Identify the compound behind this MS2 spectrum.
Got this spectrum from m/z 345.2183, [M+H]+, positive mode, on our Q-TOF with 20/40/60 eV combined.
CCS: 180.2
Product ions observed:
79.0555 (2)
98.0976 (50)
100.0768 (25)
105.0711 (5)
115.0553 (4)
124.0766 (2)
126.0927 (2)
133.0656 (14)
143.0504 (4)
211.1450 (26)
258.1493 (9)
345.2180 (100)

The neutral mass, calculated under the [M+H]+ assumption, is 345.2183 - 1.0073 = 344.2110 Da.
A 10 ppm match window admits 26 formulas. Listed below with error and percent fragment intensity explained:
C13H28N8OS +1.0 ppm, 89%
C20H28N2O3 +3.0 ppm, 100%
C14H29N6O2P +6.0 ppm, 95%
C13H25FN8O2 +7.5 ppm, 95%
C15H26F2N6O -7.5 ppm, 89%
In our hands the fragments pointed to C20H28N2O3: +3.0 ppm, RDBE 8.
Main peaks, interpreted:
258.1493 C16H20NO2+, loss of morpholine (C4H9NO)
211.1450 C11H19N2O2+, loss of C9H10O
133.0656 C9H9O+, loss of C11H20N2O2
100.0768 C5H10NO+, loss of C15H19NO2; methylene-morpholinium
98.0976 C6H12N+, loss of C14H17NO3
For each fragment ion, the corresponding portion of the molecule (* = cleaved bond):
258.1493 *CC1CCN(C(=O)C2(O)Cc3ccccc3C2)CC1
211.1450 *C(=O)N1CCC(CN2CCOCC2)CC1
133.0656 *C1(O)Cc2ccccc2C1
100.0768 *CN1CCOCC1
All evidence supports C20H28N2O3 with the connectivity O=C(N1CCC(CN2CCOCC2)CC1)C1(O)Cc2ccccc2C1.
